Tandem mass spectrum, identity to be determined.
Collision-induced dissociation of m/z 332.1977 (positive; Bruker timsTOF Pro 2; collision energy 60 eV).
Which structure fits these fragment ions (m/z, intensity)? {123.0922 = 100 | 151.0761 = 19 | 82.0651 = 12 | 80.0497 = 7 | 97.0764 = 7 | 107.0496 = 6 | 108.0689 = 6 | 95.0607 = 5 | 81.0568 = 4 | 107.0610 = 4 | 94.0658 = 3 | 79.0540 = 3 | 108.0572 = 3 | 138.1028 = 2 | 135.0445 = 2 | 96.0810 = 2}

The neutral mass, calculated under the [M+H]+ assumption, is 332.1977 - 1.0073 = 331.1904 Da.
We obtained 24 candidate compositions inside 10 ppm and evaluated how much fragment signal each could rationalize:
C11H25N9OS +0.4 ppm, 100%
C18H25N3O3 +2.5 ppm, 100%
C13H26ClN7O +5.1 ppm, 100%
C12H26N7O2P +5.6 ppm, 100%
Fragment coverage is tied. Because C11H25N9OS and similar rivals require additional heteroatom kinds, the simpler C18H25N3O3 is chosen (+2.5 ppm; RDBE 8).
Identify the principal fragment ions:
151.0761 C9H11O2+, loss of C9H15N3O
123.0922 C7H11N2+, loss of C11H15NO3
108.0689 C6H8N2+, loss of C12H18NO3
107.0496 C7H7O+, loss of C11H19N3O2; hydroxybenzyl
97.0764 C5H9N2+, loss of C13H17NO3
82.0651 C5H8N+, loss of C13H18N2O3
80.0497 C5H6N+, loss of C13H20N2O3
Compound: COc1ccc(CCC(=O)NC(C)c2cnn(C)c2C)cc1OC; Formula: C18H25N3O3
